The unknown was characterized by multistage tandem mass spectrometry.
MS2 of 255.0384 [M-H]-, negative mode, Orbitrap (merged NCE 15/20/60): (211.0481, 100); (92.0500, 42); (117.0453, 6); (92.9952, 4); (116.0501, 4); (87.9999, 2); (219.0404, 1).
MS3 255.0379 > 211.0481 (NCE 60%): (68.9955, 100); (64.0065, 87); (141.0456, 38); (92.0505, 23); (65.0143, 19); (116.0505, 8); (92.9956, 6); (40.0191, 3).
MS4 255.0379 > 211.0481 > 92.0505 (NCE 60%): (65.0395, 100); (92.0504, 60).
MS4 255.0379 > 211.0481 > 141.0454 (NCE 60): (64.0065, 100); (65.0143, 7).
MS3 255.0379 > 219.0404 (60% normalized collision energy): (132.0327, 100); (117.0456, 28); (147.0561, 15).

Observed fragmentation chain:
C11H6F3N2O2- -(CO2)-> C10H6F3N2- -(CHF3)-> C9H5N2-
C11H6F3N2O2- -(C3)-> C8H6F3N2O2-
State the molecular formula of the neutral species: C11H7F3N2O2. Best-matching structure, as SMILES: O=C(O)c1cnn(-c2ccccc2)c1C(F)(F)F.
